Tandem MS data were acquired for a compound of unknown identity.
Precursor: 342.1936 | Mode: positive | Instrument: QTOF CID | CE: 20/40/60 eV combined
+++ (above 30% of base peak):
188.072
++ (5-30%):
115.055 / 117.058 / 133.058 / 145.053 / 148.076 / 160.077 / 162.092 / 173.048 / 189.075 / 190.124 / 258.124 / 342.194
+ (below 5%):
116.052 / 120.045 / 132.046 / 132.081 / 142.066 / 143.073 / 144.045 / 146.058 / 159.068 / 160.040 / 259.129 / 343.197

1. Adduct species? [M+H]+
2. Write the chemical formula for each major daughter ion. 258.124 C14H16N3O2+, 173.048 C8H5N4O+, 159.068 C8H7N4+, 115.055 C9H7+
3. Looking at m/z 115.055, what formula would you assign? C9H7+
4. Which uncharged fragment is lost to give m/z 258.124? C4H8N2
5. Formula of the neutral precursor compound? C18H23N5O2
6. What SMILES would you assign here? C(=O)(NCC(C)C#N)c1nnn(-c2ccc(OC(C)C)cc2)c1CC
7. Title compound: N-(2-cyano-2-methylethyl)-5-ethyl-1-[4-(propan-2-yloxy)phenyl]-1H-1,2,3-triazole-4-carboxamide
